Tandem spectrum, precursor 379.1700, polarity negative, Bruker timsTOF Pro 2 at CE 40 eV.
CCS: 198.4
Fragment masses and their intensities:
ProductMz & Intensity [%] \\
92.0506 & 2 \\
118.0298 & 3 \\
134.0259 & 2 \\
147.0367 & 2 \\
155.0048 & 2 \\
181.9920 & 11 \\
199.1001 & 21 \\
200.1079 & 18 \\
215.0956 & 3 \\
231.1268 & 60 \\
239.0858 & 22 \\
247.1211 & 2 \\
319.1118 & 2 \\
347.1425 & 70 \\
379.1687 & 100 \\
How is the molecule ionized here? [M-H]-. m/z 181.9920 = C7H4NO3S-. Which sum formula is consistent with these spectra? C19H28N2O4S. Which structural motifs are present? amide, methoxy, sulfonamide, benzene ring. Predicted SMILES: COC1(C(=O)Nc2ccc(S(=O)(=O)NC3CCCC3)cc2)CCCCC1.
